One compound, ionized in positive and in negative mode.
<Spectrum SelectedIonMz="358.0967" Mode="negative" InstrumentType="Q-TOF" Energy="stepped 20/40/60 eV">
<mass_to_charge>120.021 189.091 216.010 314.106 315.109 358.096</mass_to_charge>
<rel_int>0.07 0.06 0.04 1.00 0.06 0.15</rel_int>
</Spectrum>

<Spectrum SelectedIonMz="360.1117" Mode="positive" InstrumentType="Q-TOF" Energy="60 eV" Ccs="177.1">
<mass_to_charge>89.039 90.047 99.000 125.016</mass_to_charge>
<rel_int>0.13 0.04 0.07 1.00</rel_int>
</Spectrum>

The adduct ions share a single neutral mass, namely 359.1040 from 358.0967 as [M-H]-; 359.1044 from 360.1117 as [M+H]+.
Which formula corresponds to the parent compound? C18H18ClN3O3. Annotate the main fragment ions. from the [M+H]+ precursor, 125.016 C7H6Cl+, 90.047 C7H6+, 89.039 C7H5+. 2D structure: O=C(O)c1cnc(C(=O)N(Cc2ccccc2Cl)C2CCCC2)cn1.
